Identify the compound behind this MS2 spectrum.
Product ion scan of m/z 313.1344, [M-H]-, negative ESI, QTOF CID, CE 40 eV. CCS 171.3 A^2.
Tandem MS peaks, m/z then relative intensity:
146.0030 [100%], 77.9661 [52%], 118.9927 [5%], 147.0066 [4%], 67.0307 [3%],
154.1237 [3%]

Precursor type [M-H]-; M(neutral) = 313.1344 + 1.0073 = 314.1417 Da.
Of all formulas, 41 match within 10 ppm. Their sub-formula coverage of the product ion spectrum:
C13H22N4O3S +1.3 ppm, 100%
C10H23FN4O4S -2.3 ppm, 97%
C11H24FN2O5P +3.2 ppm, 100%
C11H27N2O4PS -3.9 ppm, 97%
C9H21F2N6O2P -4.7 ppm, 100%
Result: C13H22N4O3S (+1.3 ppm, RDBE 5). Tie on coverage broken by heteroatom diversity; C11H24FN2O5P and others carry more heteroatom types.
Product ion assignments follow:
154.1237 C9H16NO-, loss of C4H5N3O2S
146.0030 C3H4N3O2S-, loss of C10H17NO
77.9661 NO2S-, loss of C13H21N3O
67.0307 C3H3N2-, loss of C10H18N2O3S
Conclusion: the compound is CC1CCCC(NC(=O)CCn2cc(S(N)(=O)=O)cn2)C1, formula C13H22N4O3S.
